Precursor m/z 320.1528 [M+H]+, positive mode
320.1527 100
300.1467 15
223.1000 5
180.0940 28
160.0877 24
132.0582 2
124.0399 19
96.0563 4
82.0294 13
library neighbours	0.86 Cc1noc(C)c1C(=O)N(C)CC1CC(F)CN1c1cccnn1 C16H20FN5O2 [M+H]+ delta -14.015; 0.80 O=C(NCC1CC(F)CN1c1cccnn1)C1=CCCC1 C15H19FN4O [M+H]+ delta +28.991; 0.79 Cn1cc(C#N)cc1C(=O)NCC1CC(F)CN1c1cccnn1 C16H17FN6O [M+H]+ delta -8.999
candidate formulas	C15H18FN5O2 (+3.4 ppm), C9H20F3N5O4 (-3.8 ppm), C7H23ClFN9S (-4.5 ppm), C10H19ClFN9 (+6.0 ppm), C12H24F3NO3S (+8.2 ppm); 34 CHNOPSFCl formulas within 10 ppm
formula	C15H18FN5O2
fragments	300.1467 C15H18N5O2+, 223.1000 C10H12FN4O+, 180.0940 C9H11FN3+, 124.0399 C6H6NO2+
neutral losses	FH (hydrogen fluoride) to 300.1467
smiles	Cc1noc(C)c1C(=O)NCC1CC(F)CN1c1cccnn1
instrument	Bruker timsTOF Pro 2
collision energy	stepped 20/40/60 eV
ccs	173.4
